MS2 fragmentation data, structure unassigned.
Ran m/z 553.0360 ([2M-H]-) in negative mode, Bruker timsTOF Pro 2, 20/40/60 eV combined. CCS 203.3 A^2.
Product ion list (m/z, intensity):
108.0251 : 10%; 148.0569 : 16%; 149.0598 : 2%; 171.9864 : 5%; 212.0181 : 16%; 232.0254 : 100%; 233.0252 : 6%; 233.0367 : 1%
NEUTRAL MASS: 277.0220
FORMULA: C10H9F2NO4S
GROUPS: carboxylic acid; sulfonamide; benzene ring; aryl fluoride
SMILES: C1CC1NS(=O)(=O)c1ccc(F)c(C(=O)O)c1F
